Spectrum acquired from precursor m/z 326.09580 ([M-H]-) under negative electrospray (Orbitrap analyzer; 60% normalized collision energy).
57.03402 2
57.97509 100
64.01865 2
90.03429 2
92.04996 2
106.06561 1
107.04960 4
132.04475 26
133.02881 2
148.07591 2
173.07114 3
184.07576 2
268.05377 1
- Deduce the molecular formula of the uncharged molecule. C17H17N3O2S
- Annotate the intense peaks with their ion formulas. 57.97509 CNS-
- Assign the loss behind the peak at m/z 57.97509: C16H16N2O2
- Which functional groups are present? amide, benzene ring, furan
- SMILES: c1cc(C2NC(=S)NC(C)=C2C(=O)Nc2ccccc2)oc1C
